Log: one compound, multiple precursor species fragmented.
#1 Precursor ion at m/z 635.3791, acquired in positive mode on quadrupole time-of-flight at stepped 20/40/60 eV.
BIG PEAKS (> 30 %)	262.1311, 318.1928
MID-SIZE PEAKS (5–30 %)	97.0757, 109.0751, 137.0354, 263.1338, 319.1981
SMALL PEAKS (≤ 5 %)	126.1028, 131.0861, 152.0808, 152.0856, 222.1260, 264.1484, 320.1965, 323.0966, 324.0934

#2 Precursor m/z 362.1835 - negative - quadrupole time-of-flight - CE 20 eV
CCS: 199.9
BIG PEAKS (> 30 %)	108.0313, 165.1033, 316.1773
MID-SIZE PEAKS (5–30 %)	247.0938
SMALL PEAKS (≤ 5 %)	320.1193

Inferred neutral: 317.1859 from 635.3791 as [2M+H]+, 317.1853 from 362.1835 as [M+HCOO]-
1. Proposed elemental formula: C16H23N5O2
2. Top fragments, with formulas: from the [2M+H]+ precursor, 318.1928 C16H24N5O2+; 262.1311 C12H16N5O2+; 137.0354 C6H5N2O2+; 109.0751 C6H9N2+; 97.0757 C5H9N2+
3. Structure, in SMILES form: Cc1c(CNC(=O)Nc2ccc(OCC(C)C)nc2)cnn1C
4. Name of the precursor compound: 3-[(1,5-dimethyl-1H-pyrazol-4-yl)methyl]-1-[6-(2-methylpropoxy)pyridin-3-yl]urea
